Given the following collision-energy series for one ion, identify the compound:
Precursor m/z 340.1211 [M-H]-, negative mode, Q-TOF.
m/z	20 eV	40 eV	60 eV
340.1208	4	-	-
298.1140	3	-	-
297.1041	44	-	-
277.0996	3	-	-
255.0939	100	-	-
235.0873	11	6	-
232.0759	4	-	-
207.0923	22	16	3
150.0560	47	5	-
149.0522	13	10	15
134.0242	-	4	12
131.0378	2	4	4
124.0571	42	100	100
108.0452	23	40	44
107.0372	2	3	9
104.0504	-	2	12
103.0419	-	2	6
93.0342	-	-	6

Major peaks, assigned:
150.0560 C8H8NO2-, 134.0242 C7H4NO2-, 108.0452 C6H6NO-, 104.0504 C7H6N-
Neutral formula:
C17H16FN5O2
SMILES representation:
CC(=O)Nc1ccccc1OCc1nnnn1-c1cc(C)ccc1F
